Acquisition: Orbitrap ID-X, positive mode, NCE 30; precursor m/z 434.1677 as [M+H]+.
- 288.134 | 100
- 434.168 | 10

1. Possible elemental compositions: C16H23F3N7O2P (+0.3 ppm), C22H22F3N3O3 (-2.1 ppm), C13H24F4N7O3P (-2.3 ppm), C20H22ClF2N7 (+2.5 ppm); 87 CHNOPSFCl formulas within 5 ppm
2. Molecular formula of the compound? C22H22F3N3O3
3. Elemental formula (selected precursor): C22H23F3N3O3+
4. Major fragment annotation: 288.134 C15H18N3O3+
5. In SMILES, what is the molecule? Cn1c2c(c(=O)n(C)c1=O)C(c1ccc(C(F)(F)F)cc1)C1=C(CC(C)(C)CC1=O)N2
